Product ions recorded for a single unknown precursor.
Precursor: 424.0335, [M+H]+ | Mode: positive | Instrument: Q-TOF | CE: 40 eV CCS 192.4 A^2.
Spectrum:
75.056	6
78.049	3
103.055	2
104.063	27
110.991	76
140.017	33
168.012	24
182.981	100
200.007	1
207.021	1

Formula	C17H18BrN3O3S
Name	N-[1-(2-bromophenyl)ethyl]-2-{2-[(thiophen-2-yl)formamido]acetamido}acetamide
Smiles	CC(NC(=O)CNC(=O)CNC(=O)c1cccs1)c1ccccc1Br
